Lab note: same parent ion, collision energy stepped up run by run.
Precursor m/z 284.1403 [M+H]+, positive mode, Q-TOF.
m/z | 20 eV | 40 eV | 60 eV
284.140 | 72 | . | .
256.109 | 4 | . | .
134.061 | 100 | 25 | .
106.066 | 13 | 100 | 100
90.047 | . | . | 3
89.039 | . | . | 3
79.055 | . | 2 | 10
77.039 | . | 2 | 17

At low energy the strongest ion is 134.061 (C8H8NO+), but at high energy 106.066 (C7H8N+) outgrows it.
Question: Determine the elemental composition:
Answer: C16H17N3O2
Question: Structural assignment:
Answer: NC(=O)c1ccc(Cn2cnc(C3CCC3)cc2=O)cc1
